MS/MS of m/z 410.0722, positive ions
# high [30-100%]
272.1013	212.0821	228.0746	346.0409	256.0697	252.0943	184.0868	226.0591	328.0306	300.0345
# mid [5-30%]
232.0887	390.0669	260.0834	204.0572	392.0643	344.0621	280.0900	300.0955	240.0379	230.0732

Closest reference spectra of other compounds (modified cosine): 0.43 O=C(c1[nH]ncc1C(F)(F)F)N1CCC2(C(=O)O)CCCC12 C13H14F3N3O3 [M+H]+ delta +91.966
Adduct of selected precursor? [M+H]+
Monoisotopic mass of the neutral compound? 409.0651
Elemental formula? C14H15F3N3O6P
Assign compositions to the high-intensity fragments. 272.1013 C12H13F3N3O+; 252.0943 C12H12F2N3O+; 212.0821 C12H10N3O+
The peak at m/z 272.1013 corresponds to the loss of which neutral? C2H3O5P
Superclass/class: Benzodiazines
Assigned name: Fanapanel
Write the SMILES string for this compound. O=c1[nH]c2cc(C(F)(F)F)c(N3CCOCC3)cc2n(CP(=O)(O)O)c1=O
Instrument: Orbitrap ID-X
CE: 45% (normalized)
